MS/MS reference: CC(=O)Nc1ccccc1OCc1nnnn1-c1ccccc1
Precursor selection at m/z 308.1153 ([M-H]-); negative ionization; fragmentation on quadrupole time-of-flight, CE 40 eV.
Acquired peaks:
strong (>30%): 92.051 [C6H6N-] 131.037 108.045 [C6H6NO-] 117.046
medium (5-30%): 107.038 134.024 [C7H4NO2-] 223.086 118.029 [C7H4NO-] 173.036 188.059 [C8H6N5O-] 146.048
weak (<5%): 116.050 [C8H6N-] 120.046 [C7H6NO-] 150.056 [C8H8NO2-] 93.035 [C6H5O-]
